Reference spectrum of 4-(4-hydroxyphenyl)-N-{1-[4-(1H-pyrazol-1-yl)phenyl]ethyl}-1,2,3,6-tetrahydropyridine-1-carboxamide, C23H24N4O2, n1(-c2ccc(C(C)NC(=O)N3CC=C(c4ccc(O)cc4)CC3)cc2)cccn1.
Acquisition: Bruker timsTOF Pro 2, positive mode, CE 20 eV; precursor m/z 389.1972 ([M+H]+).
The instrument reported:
Mass | Int. | ion
--- | --- | ---
145.077 | 4.9 | C9H9N2+
159.079 | 3.6 | 
171.092 | 100.0 | C11H11N2+
202.087 | 8.0 | C12H12NO2+
214.098 | 2.6 | C12H12N3O+
219.113 | 8.1 | C12H15N2O2+
245.129 | 6.2 | C14H17N2O2+
389.198 | 10.6 | C23H25N4O2+
Ion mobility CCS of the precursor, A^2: 204.4
